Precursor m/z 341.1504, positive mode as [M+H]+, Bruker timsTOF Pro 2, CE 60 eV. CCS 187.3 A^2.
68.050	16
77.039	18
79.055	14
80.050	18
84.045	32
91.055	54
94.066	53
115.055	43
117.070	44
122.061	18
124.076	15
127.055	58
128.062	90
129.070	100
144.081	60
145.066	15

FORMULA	C19H20N2O4
SMILES	Cc1nc(C2CC2)oc1C(=O)N1CC(C(=O)O)C(c2ccccc2)C1
NAME	(3S,4R)-1-(2-cyclopropyl-4-methyl-1,3-oxazole-5-carbonyl)-4-phenylpyrrolidine-3-carboxylic acid
